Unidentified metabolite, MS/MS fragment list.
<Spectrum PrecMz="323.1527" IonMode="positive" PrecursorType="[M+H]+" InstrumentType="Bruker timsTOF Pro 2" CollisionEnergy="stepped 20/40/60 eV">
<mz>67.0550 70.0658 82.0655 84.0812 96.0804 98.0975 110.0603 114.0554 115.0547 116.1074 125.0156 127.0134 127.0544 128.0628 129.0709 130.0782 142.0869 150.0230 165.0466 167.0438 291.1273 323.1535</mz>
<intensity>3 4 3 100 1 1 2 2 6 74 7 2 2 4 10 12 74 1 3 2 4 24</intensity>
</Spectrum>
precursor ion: C17H24ClN2O2+
fragments: 142.0869 C7H12NO2+; 130.0782 C10H10+; 129.0709 C10H9+; 128.0628 C10H8+; 125.0156 C7H6Cl+; 116.1074 C6H14NO+; 115.0547 C9H7+; 84.0812 C5H10N+
diagnostic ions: 125.0156 = chlorobenzyl; 84.0812 = tetrahydropyridinium (piperidine type)
formula: C17H23ClN2O2
smiles: COC1CCN(C(=O)NC2CC(c3cccc(Cl)c3)C2)CC1
